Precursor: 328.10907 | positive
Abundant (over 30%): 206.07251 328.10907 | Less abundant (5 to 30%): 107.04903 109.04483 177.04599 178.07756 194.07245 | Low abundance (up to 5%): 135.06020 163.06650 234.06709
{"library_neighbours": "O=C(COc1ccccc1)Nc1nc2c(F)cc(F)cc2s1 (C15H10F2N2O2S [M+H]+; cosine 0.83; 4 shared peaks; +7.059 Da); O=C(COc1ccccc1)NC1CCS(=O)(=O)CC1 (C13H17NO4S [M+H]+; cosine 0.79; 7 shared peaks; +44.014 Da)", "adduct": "[M+H]+", "neutral_mass": "327.1019", "formula": "C17H14FN3O3", "smiles": "O=C(COc1ccccc1)Nc1nnc(Cc2ccc(F)cc2)o1", "instrument": "Orbitrap ID-X", "collision_energy": "NCE 20%"}
